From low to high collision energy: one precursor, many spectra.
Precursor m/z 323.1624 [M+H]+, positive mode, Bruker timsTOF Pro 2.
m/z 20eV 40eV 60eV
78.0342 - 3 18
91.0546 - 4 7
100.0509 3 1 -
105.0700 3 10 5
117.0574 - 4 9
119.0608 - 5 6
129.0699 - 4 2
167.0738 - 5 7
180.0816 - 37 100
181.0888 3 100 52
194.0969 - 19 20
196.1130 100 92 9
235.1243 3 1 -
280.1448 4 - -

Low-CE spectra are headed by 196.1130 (C14H14N+); high-CE spectra are headed by 180.0816 (C13H10N+).
Question: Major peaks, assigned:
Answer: 196.1130 C14H14N+, 194.0969 C14H12N+, 181.0888 C13H11N+, 180.0816 C13H10N+, 78.0342 C5H4N+
Question: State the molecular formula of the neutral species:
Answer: C17H18N6O
Question: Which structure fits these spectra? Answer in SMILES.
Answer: Cc1ccc(CC(NC(=O)Cn2cnnn2)c2ccccn2)cc1
